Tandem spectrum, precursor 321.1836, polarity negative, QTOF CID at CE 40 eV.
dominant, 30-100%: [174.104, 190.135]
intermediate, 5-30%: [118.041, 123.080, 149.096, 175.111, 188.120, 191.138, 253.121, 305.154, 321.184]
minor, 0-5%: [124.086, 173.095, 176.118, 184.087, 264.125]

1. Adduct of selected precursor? [M-H]-
2. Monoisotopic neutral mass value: 322.1906
3. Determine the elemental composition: C18H22N6
4. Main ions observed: 305.154 C17H17N6-, 253.121 C13H13N6-, 190.135 C11H16N3-, 188.120 C11H14N3-, 174.104 C10H12N3-, 149.096 C8H11N3-, 123.080 C6H9N3-, 118.041 C6H4N3-
5. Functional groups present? nitrile; pyridine; pyrrolidine
6. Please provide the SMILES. c1(N2CC(c3nc(C(C)C)n[nH]3)C(C3CC3)C2)ncccc1C#N
